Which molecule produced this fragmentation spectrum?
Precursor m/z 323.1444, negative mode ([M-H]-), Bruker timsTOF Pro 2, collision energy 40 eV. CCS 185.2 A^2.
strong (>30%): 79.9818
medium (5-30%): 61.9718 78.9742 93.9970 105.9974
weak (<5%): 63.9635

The [M-H]- assignment implies a neutral mass of 323.1444 + 1.0073 = 324.1517 Da.
My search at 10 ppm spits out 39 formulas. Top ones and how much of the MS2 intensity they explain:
C13H25FN2O4S -0.7 ppm, 100%
C16H24N2O3S +2.8 ppm, 100%
C10H25N6O2PS +6.0 ppm, 100%
C13H28N2O3S2 -7.6 ppm, 100%
C13H28N2O3S2 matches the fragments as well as C16H24N2O3S; still, the formula is C16H24N2O3S (+2.8 ppm, RDBE 6).
Can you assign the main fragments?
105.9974 C2H4NO2S-, loss of C14H19NO
93.9970 CH4NO2S-, loss of C15H19NO
79.9818 H2NO2S-, loss of C16H21NO
78.9742 HNO2S-, loss of C16H22NO
63.9635 O2S-, loss of C16H23N2O
61.9718 NOS-, loss of C16H23NO2
Likely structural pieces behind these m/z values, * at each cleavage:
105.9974 *CCS(N)(=O)=O
93.9970 *CS(N)(=O)=O
79.9818 *S(N)(=O)=O
78.9742 *S(N)(=O)=O
These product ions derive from CC(C)c1ccc(C2(C(=O)NCCS(N)(=O)=O)CCC2)cc1, molecular formula C16H24N2O3S.
